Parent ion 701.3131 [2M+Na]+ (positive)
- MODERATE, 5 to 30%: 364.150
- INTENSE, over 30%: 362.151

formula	C16H25N3O3S
instrument	Bruker timsTOF Pro 2
collision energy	20/40/60 eV combined
ccs	266.2
